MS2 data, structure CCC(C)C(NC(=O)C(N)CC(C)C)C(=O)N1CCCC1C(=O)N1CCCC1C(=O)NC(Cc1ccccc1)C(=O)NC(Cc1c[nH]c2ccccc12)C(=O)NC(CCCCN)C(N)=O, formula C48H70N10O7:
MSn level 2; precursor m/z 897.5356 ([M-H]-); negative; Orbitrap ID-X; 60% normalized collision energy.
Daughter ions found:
m/z	142.0660	146.0614	154.0987	166.0986	181.1099	209.1044	285.0411	313.1682
I	23	44	25	76	39	20	23	100
label	-	-	C7H12N3O-	-	-	-	-	C17H21N4O2-
